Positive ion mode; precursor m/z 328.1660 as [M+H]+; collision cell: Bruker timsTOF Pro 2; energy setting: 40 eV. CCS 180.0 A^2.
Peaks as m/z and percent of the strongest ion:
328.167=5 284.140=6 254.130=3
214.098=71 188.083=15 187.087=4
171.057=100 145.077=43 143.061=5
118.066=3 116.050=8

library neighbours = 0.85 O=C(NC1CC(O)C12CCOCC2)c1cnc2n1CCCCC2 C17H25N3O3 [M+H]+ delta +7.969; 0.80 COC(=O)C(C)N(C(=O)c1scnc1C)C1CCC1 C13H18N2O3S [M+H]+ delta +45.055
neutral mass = 327.1583
formula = C18H21N3O3
fragments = 284.140 C16H18N3O2+, 254.130 C15H16N3O+, 214.098 C12H12N3O+, 188.083 C10H10N3O+, 171.057 C10H7N2O+, 145.077 C9H9N2+, 143.061 C9H7N2+, 116.050 C8H6N+
groups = amide; alcohol; benzene ring; imidazole
smiles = O=C(NC1CC(O)C12CCOCC2)c1cncn1-c1ccccc1
